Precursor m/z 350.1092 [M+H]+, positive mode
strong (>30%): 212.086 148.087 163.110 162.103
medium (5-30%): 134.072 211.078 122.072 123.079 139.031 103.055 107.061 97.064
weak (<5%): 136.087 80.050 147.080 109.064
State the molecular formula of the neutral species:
C17H20ClN3OS
Assigned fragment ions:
212.086 C9H14N3OS+, 162.103 C9H12N3+, 148.087 C8H10N3+
Give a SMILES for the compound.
C1CC1n1c(CS(=O)C(C)c2ccc(Cl)cc2)nnc1C1CC1
Proper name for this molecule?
3-{[1-(4-chlorophenyl)ethanesulfinyl]methyl}-4,5-dicyclopropyl-4H-1,2,4-triazole
Instrument:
Bruker timsTOF Pro 2
Collision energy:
stepped 20/40/60 eV
Collision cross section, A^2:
176.6
